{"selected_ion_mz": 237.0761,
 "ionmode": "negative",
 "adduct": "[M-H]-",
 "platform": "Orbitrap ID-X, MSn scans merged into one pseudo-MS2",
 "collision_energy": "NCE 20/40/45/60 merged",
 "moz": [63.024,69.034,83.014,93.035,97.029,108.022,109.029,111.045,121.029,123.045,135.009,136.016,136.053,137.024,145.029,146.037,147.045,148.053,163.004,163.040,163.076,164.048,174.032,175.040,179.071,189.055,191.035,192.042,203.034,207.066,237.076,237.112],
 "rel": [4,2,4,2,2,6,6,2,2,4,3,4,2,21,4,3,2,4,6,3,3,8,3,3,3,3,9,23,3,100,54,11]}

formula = C12H14O5
class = Benzenoids / Tetralins
groups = ketone; phenol; alcohol; methoxy; benzene ring
smiles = COc1cc2c(c(O)c1CO)C(=O)CCC2O
